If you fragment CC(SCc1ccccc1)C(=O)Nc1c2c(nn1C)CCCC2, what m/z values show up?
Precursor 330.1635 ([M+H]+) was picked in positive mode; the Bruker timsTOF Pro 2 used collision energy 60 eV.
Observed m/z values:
m/z,intensità [%],assegnazione
91.0545,100,C7H7+
110.0717,36,C5H8N3+
135.0922,32,C8H11N2+
136.0892,40,
150.1032,43,C8H12N3+
152.1189,57,C8H14N3+
178.0984,42,C9H12N3O+
178.1347,50,C10H16N3+
Collision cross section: 176.4
